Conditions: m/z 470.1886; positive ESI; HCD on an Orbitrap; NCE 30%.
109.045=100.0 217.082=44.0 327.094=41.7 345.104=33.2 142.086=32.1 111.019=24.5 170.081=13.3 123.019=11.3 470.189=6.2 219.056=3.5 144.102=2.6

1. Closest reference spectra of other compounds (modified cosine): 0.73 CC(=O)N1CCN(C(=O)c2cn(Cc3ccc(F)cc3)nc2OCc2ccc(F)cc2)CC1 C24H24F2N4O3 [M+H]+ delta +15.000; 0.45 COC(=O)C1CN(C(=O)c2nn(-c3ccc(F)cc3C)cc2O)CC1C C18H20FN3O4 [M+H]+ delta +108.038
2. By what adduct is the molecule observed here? [M+H]+
3. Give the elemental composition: C25H25F2N3O4
4. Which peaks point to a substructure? 109.045 = fluorobenzyl
5. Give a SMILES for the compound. COC(=O)C1CCN(C(=O)c2cn(Cc3cccc(F)c3)nc2OCc2cccc(F)c2)CC1
